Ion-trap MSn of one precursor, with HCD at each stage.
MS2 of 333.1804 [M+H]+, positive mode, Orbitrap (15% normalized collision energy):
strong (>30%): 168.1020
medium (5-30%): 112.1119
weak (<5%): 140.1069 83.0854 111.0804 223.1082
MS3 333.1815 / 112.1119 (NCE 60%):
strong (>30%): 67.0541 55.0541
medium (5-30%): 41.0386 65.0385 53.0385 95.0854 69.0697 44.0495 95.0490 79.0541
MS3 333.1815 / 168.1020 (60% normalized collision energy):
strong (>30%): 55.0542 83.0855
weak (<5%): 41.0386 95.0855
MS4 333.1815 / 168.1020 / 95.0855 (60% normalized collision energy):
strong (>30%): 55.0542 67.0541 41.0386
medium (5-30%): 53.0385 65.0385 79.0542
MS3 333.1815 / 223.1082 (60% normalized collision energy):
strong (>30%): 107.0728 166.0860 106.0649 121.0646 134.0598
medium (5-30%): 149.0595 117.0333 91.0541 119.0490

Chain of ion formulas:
C18H25N2O4+, minus C11H11NO4 gives C7H14N+
C18H25N2O4+, minus C9H11NO2 gives C9H14NO2+, minus C2H3NO2 gives C7H11+
C18H25N2O4+, minus C7H10O gives C11H15N2O3+
Formula	C18H24N2O4
Smiles	COC(=O)c1ccc(NC(=O)CNC(=O)C2CCCCC2)c(C)c1
